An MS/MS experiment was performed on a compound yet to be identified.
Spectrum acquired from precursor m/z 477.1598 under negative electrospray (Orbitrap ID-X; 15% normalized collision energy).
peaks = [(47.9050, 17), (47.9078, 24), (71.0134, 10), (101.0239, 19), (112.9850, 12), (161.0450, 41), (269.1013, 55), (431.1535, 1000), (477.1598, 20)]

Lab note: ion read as [M+HCOO]-, so M = 477.1598 - 44.9982 = 432.1616 Da.
A 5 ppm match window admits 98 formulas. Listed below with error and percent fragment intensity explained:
C18H31F3O4S2 0.0 ppm, 97%
C21H28ClF3N2S +0.5 ppm, 97%
C18H23F3N4O5 -1.1 ppm, 97%
C19H28O11 -3.6 ppm, 96%
Tie-break: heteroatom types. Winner C19H28O11 (-3.6 ppm, RDBE 6); runner-up C18H31F3O4S2 needs more element kinds.
Main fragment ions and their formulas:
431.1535 C19H27O11-, loss of formic acid from the adduct (CH2O2)
269.1013 C13H17O6-, loss of C7H12O7
161.0450 C6H9O5-, loss of C14H20O8
Chemical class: Carbohydrates and carbohydrate conjugates
Q: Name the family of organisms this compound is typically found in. Rosaceae
Our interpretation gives Benzyl gentiobioside (C19H28O11): OCC1OC(OCC2OC(OCc3ccccc3)C(O)C(O)C2O)C(O)C(O)C1O
